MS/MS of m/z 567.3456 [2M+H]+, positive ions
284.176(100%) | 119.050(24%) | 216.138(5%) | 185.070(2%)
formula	C17H21N3O
smiles	CC(C)C1CCN1C(=O)c1cccc(Cn2ccnc2)c1
instrument	Bruker timsTOF Pro 2
collision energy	stepped 20/40/60 eV
ccs	235.3
